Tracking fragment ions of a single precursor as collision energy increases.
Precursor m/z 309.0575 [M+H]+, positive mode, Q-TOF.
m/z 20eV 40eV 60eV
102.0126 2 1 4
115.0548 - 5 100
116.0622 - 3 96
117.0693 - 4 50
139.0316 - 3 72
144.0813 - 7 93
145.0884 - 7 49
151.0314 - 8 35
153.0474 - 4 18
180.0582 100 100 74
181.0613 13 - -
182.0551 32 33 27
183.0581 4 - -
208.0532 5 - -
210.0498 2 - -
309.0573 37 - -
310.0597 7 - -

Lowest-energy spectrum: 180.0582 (C10H11ClN+) on top. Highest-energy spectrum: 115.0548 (C9H7+) on top.
Formula	C13H13ClN4OS
Smiles	O=C(CN1CCc2ccc(Cl)cc2C1)Nc1nncs1
